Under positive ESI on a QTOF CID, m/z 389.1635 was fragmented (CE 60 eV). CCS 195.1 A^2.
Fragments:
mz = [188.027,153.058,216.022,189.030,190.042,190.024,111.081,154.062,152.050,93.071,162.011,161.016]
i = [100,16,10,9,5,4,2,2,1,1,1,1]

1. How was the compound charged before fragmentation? [M+H]+
2. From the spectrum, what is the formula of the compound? C21H25ClN2O3
3. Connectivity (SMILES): CCOC1CC(O)(CNC(=O)c2cc(-c3ccccn3)ccc2Cl)C1(C)C
